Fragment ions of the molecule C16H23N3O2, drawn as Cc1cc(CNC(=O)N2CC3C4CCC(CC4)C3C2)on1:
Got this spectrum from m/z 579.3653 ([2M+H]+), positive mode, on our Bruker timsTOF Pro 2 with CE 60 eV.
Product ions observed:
93.0711:3 96.0454:3 107.0865:3 121.1021:4 135.1177:15 139.0507:3 150.1281:4 152.1442:28 178.1235:100 195.1505:7 249.1609:4 290.1874:71
CCS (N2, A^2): 237.6
